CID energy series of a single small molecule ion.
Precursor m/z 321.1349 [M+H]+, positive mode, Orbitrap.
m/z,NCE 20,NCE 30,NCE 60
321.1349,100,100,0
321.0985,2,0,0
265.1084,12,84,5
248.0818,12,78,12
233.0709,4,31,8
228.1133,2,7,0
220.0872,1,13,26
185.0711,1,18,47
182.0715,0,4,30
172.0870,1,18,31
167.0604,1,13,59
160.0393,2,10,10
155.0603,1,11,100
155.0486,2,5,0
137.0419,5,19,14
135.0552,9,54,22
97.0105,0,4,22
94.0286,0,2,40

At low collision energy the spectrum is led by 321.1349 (C18H17N4O2+); at high energy, 155.0603 (C10H7N2+) takes over.
Q: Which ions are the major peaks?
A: 265.1084 C15H13N4O+, 248.0818 C15H10N3O+, 233.0709 C15H9N2O+, 220.0872 C14H10N3+, 182.0715 C11H8N3+, 172.0870 C10H10N3+, 167.0604 C11H7N2+, 160.0393 C9H6NO2+
Q: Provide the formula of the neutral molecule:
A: C18H16N4O2
Q: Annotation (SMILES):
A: CCC(=O)N1N=C(c2ccco2)CC1c1ccc2nccnc2c1
